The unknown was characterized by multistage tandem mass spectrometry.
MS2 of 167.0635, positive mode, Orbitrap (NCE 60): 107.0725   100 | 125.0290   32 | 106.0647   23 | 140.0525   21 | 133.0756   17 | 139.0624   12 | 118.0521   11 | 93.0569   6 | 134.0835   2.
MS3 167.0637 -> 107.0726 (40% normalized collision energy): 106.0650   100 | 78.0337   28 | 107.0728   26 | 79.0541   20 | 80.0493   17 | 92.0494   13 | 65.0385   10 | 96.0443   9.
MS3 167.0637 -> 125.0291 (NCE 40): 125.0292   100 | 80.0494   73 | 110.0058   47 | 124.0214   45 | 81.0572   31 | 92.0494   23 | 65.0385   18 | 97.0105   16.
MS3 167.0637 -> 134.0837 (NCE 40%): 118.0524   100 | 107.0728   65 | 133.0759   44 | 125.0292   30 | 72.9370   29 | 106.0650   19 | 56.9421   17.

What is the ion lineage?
C8H11N2S+ -(CH2NS)-> C7H9N+
C8H11N2S+ -(C2H4N)-> C6H7NS+
C8H11N2S+ -(HS)-> C8H10N2+
- Adduct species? [M+H]+
- What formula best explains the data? C8H10N2S
- Which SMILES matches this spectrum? CCc1cc(C(=N)S)ccn1
- Give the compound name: ethionamide
